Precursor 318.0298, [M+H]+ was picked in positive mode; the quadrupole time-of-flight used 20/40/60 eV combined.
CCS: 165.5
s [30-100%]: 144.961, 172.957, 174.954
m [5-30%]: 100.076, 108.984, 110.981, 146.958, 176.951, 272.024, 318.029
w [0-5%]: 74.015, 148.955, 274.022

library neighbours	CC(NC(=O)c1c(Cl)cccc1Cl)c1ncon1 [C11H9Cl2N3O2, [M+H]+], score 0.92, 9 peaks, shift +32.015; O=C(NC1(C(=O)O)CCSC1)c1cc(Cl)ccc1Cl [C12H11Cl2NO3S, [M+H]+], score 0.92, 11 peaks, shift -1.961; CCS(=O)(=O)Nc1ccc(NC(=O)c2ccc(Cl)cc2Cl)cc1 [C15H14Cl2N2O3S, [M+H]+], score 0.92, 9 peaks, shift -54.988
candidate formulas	C13H13Cl2NO4 (+1.1 ppm), C12H7F4N3OS (-6.5 ppm), C12H10ClF2N3OS (+7.6 ppm), C12H8ClN7S (-7.9 ppm); 74 CHNOPSFCl formulas within 10 ppm
formula	C13H13Cl2NO4
fragments	172.957 C7H3Cl2O+; 144.961 C6H3Cl2+; 108.984 C6H2Cl+
groups	carboxylic acid, amide, methoxy, benzene ring, pyrrolidine, aryl chloride
smiles	c1(Cl)c(Cl)cccc1C(=O)N1CCC(OC)(C(=O)O)C1
name	1-(2,3-dichlorobenzoyl)-3-methoxypyrrolidine-3-carboxylic acid
